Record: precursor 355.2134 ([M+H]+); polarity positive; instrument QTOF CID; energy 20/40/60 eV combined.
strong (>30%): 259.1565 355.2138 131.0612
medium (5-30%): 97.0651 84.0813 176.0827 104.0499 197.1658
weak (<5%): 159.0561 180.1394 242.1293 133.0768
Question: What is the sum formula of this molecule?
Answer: C20H26N4O2
Question: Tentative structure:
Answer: CCC1CC1C(=O)N1CCC(NC(=O)Cc2cnn3ccccc23)CC1
